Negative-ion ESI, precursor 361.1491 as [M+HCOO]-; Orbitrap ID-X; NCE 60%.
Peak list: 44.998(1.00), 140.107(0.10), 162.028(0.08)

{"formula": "C14H19F3N4O", "smiles": "c1(C(F)(F)F)cc(N2CCC(C(=O)NC(C)(C)C)C2)ncn1"}
